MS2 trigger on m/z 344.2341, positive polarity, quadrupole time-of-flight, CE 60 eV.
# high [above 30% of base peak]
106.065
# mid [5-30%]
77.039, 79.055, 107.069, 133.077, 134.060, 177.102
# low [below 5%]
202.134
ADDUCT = [M+H]+
NEUTRAL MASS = 343.2260
PRECURSOR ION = C20H30N3O2+
FRAGMENTS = 177.102 C10H13N2O+; 134.060 C8H8NO+; 133.077 C8H9N2+; 106.065 C7H8N+; 79.055 C6H7+; 77.039 C6H5+
FORMULA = C20H29N3O2
GROUPS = amide; pyridine; piperazine
SMILES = Cc1ccc(C(=O)N2CCN(C(=O)CC3CCCCC3)CC2)nc1C
